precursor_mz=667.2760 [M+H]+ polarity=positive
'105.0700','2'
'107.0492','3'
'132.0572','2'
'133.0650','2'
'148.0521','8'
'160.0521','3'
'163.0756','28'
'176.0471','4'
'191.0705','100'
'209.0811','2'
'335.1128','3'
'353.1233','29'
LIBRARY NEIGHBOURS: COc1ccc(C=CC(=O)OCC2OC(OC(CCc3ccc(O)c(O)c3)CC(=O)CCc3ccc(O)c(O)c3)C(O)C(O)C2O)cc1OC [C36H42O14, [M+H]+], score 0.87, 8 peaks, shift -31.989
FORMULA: C36H42O12
PRECURSOR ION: C36H43O12+
DIAGNOSTIC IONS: 107.0492 = hydroxybenzyl
CLASS: Diarylheptanoids / Linear diarylheptanoids
GROUPS: ester; ketone; phenol; alcohol; methoxy; glycoside; benzene ring
SMILES: COc1ccc(C=CC(=O)OCC2OC(OC(CCc3ccc(O)cc3)CC(=O)CCc3ccc(O)cc3)C(O)C(O)C2O)cc1OC
INSTRUMENT: Orbitrap ID-X
COLLISION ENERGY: merged NCE 15/20/60
